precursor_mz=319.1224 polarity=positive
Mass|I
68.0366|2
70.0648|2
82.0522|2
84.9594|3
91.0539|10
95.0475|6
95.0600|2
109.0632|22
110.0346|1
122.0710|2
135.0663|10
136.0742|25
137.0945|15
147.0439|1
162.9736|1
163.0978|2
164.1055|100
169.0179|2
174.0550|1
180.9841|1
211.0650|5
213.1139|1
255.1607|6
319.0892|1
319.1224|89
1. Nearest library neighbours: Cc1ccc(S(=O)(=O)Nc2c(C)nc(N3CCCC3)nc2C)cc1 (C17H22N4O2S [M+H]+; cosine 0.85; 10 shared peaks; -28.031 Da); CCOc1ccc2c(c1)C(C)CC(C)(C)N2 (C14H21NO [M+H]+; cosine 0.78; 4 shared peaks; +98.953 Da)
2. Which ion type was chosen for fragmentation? [M+H]+
3. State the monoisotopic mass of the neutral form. 318.1150
4. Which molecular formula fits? C15H18N4O2S
5. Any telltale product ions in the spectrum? 91.0539 = benzyl/tropylium
6. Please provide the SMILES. O=S(=O)(Cc1ccccc1)Nc1cnc(N2CCCC2)nc1
7. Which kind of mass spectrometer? Orbitrap ID-X
8. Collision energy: NCE 20/45/60 merged
